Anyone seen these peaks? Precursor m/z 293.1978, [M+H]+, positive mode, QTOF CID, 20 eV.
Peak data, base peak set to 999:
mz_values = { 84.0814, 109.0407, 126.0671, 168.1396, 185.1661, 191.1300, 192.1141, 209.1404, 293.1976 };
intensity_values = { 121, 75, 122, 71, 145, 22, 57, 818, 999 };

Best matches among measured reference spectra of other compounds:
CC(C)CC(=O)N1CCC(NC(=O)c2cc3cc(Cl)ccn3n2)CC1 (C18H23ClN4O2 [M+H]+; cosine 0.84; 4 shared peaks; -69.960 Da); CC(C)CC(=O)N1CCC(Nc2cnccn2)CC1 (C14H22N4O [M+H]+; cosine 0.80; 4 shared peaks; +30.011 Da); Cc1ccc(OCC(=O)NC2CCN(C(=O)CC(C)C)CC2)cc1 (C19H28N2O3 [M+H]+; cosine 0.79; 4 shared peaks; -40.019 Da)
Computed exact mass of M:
292.1899
Top-ranked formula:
C15H24N4O2
Assigned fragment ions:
209.1404 C10H17N4O+; 192.1141 C10H14N3O+; 185.1661 C10H21N2O+; 168.1396 C10H18NO+; 126.0671 C5H8N3O+; 109.0407 C5H5N2O+; 84.0814 C5H10N+
Identify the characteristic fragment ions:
84.0814 = tetrahydropyridinium (piperidine type)
Double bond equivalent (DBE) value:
6
Functional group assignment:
amide; piperidine; imidazole
Structure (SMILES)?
n1c(C(=O)NC2CCN(C(=O)CC(C)C)CC2)c[nH]c1C
Give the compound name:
2-methyl-N-[1-(3-methylbutanoyl)piperidin-4-yl]-1H-imidazole-4-carboxamide
